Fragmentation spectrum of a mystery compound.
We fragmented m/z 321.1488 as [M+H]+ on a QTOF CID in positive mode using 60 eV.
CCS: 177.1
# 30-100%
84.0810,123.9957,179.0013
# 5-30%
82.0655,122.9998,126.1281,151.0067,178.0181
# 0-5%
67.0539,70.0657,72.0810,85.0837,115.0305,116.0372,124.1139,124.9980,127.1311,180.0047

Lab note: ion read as [M+H]+, so M = 321.1488 - 1.0073 = 320.1415 Da.
Neutral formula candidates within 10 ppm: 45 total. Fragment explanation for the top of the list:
C11H18F2N6O3 +2.1 ppm, 93%
C9H20F4N6S +2.8 ppm, 71%
C13H24N2O5S +2.9 ppm, 80%
C16H21ClN4O +3.5 ppm, 96%
C15H21N4O2P +4.1 ppm, 96%
Coverage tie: C16H21ClN4O and C15H21N4O2P. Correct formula C16H21ClN4O, mass error +3.5 ppm, RDBE 8.
Fragment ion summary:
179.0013 C8H4ClN2O+, loss of C8H18N2
178.0181 C8H5ClN3+, loss of C8H17NO
151.0067 C7H4ClN2+, loss of C9H18N2O
126.1281 C8H16N+, loss of C8H6ClN3O
116.0372 C7H4N2+, loss of C9H18ClN2O
84.0810 C5H10N+, loss of C11H12ClN3O; tetrahydropyridinium (piperidine type)
82.0655 C5H8N+, loss of C11H14ClN3O
Possible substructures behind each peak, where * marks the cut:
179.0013 *C(=O)c1n[nH]c2ccc(Cl)cc12
151.0067 *c1n[nH]c2ccc(Cl)cc12
126.1281 *C1CCN(C(C)C)CC1
116.0372 *c1ccc2[nH]nc(*)c2c1
Conclusion: 5-chloro-N-[1-(propan-2-yl)piperidin-4-yl]-1H-indazole-3-carboxamide, C16H21ClN4O, c12ccc(Cl)cc1c(C(=O)NC1CCN(C(C)C)CC1)n[nH]2.
